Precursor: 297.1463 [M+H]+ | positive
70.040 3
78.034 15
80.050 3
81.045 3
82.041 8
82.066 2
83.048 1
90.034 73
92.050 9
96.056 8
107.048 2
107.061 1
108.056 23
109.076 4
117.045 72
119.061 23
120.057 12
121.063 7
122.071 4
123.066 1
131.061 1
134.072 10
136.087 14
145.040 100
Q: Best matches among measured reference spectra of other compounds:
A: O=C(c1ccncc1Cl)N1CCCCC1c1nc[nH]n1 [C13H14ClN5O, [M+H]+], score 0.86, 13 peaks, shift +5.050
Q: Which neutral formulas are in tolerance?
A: C12H25O6P (+0.5 ppm), C15H16N6O (+1.6 ppm), C10H16F4N6 (+6.0 ppm), C10H22FN4O3P (-7.9 ppm); 30 CHNOPSFCl formulas within 10 ppm
Q: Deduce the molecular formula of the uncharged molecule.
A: C15H16N6O
Q: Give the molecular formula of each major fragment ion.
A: 145.040 C8H5N2O+; 117.045 C7H5N2+; 90.034 C6H4N+
Q: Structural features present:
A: amide; pyridine; piperidine; imidazole
Q: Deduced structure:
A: O=C(c1cnc2ccccn12)N1CCCCC1c1nc[nH]n1
Q: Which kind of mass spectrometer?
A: Bruker timsTOF Pro 2
Q: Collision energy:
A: 60 eV
Q: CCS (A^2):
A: 169.2
